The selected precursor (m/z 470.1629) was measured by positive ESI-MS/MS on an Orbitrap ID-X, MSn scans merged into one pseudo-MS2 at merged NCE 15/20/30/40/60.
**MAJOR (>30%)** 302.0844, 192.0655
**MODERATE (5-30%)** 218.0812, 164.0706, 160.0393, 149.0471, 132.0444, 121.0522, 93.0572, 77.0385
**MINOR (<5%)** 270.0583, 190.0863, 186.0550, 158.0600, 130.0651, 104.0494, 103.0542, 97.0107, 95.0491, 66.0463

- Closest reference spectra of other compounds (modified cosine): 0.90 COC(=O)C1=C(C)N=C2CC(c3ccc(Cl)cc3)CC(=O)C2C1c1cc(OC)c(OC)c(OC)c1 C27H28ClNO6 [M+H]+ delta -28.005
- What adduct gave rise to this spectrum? [M+H]+
- Determine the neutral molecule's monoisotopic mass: 469.1559
- Formula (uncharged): C25H27NO6S
- Identify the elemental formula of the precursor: C25H28NO6S+
- What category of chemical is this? Quinolines and derivatives / Phenylquinolines
- Deduced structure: COC(=O)C1=C(C)NC2=C(C(=O)CC(c3cccs3)C2)C1c1ccc(OC)c(OC)c1OC
